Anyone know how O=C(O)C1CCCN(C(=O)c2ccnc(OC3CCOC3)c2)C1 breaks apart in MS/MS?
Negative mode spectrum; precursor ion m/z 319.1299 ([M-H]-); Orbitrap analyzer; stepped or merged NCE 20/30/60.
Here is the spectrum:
minor: 106.066 [C7H8N-] 134.060 [C8H8NO-]. moderate: 41.998 [CNO-] 96.009 [C4H2NO2-] 109.016 [C5H3NO2-] 118.029 [C7H4NO-] 249.067. major: 93.021 [C5H3NO-] 94.029 [C5H4NO-] 275.140 [C15H19N2O3-] 319.130 [C16H19N2O5-].
